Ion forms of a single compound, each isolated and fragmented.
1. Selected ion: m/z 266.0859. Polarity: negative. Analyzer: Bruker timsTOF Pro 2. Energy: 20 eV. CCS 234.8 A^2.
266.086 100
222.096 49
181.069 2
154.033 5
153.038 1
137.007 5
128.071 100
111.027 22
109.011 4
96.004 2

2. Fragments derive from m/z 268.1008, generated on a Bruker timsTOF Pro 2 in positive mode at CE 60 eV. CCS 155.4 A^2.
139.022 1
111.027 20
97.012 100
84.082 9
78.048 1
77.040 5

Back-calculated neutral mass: 267.0932 from 266.0859 as [M-H]-; 267.0935 from 268.1008 as [M+H]+.
formula: C13H17NO3S
fragments: from the [M-H]- precursor, 222.096 C12H16NOS-; 154.033 C7H8NOS-; 137.007 C7H5OS-; 128.071 C6H10NO2-; 111.027 C6H7S-
smiles: CC(NC(=O)CCc1ccsc1)(C(=O)O)C1CC1
name: 2-cyclopropyl-2-[3-(thiophen-3-yl)propanamido]propanoic acid
